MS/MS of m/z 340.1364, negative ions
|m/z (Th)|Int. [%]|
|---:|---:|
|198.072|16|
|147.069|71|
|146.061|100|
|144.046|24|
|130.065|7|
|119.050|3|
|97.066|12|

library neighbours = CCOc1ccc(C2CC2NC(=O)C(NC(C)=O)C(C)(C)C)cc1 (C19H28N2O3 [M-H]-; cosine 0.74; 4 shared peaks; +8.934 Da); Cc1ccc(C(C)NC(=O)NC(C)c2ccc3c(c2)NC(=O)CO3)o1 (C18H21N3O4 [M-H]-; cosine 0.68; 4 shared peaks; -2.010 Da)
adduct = [M-H]-
neutral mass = 341.1439
formula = C17H21F2NO4
fragments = 147.069 C9H9NO-; 146.061 C9H8NO-; 97.066 C6H9O-
smiles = CC(C)(CC(=O)O)CC(=O)N1CCCc2cc(OC(F)F)ccc21
instrument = Bruker timsTOF Pro 2
collision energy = 60 eV
ccs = 181.8
